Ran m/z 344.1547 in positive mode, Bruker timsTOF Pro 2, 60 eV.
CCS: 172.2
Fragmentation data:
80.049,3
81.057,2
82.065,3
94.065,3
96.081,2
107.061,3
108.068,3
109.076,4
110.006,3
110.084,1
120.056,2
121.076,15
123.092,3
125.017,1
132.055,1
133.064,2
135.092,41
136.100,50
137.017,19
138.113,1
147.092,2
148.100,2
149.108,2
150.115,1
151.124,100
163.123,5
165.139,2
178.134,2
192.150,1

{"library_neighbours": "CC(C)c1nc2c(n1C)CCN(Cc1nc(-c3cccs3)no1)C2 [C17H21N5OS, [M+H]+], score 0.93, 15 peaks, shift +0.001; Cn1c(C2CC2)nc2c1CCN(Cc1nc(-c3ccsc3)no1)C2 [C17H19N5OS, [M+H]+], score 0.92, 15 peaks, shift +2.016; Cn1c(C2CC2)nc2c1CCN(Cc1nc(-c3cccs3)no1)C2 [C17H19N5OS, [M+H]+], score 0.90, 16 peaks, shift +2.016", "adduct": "[M+H]+", "formula": "C17H21N5OS", "fragments": "151.124 C9H15N2+, 136.100 C8H12N2+, 135.092 C8H11N2+", "smiles": "CC(C)c1nc2c(n1C)CCN(Cc1nc(-c3ccsc3)no1)C2"}
